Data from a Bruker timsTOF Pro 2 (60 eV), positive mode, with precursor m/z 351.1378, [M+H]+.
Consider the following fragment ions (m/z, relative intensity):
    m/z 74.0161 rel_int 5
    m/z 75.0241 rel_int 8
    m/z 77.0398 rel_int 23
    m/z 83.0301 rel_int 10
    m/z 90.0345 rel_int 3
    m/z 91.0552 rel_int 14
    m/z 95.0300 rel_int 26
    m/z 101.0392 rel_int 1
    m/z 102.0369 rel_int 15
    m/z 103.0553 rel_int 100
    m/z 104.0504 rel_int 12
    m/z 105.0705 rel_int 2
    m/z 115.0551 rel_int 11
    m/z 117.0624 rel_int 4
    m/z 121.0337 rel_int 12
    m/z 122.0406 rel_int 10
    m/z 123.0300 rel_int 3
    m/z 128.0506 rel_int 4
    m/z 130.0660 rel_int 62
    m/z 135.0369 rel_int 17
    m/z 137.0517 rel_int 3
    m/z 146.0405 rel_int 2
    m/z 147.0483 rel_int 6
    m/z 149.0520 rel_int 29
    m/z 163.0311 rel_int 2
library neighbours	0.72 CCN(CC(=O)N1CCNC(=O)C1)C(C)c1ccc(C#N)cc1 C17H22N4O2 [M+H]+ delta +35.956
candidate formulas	C17H20ClFN4O (-1.3 ppm), C20H18F4O (+3.3 ppm), C18H15FN6O (+4.0 ppm), C9H23FN4O7S (+9.6 ppm); 81 CHNOPSFCl formulas within 10 ppm
formula	C18H15FN6O
smiles	n1oc(Cn2nnnc2CCc2ccccc2)nc1-c1ccccc1F
